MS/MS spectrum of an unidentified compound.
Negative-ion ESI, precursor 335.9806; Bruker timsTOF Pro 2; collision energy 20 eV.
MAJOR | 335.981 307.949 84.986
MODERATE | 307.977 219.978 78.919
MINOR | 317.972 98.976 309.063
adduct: [M-H]-
formula: C13H12BrN3OS
smiles: O=C(NC1(c2cccc(Br)c2)CCC1)c1cnns1
